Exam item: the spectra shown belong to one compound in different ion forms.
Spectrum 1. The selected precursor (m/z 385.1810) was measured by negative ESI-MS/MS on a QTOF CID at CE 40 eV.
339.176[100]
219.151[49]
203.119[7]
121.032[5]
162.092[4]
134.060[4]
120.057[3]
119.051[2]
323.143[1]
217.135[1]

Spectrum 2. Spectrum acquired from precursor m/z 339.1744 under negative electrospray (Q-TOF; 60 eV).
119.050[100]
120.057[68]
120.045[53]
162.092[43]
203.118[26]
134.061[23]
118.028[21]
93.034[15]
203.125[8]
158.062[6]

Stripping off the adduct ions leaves 340.1828 from 385.1810 as [M+HCOO]-; 340.1817 from 339.1744 as [M-H]-.
Chemical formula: C17H28N2O3S
Main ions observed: from the [M+HCOO]- precursor, 339.176 C17H27N2O3S-, 219.151 C13H19N2O-, 203.119 C12H15N2O-, 162.092 C10H12NO-, 121.032 C4H9O2S-
Structure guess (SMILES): CC(C)CS(=O)(=O)N1CCC(NC(C)c2cccc(O)c2)CC1
Compound: 3-(1-{[1-(2-methylpropanesulfonyl)piperidin-4-yl]amino}ethyl)phenol
